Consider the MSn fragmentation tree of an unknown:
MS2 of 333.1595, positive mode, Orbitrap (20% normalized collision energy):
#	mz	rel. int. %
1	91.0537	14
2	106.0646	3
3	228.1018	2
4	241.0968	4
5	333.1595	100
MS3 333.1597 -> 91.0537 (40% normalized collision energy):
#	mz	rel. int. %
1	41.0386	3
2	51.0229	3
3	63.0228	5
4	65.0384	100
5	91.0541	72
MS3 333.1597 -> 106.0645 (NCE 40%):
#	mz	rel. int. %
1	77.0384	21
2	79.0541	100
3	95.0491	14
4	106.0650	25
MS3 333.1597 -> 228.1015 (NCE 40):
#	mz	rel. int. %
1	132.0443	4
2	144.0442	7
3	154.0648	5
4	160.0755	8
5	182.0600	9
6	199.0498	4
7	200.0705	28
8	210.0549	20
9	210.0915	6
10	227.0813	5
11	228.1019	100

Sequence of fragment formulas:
C21H21N2O2+ -(C14H14N2O2)-> C7H7+
adduct: [M+H]+
formula: C21H20N2O2
smiles: CC(=NCc1ccccc1)c1c(O)c2cccc3c2n(c1=O)CCC3
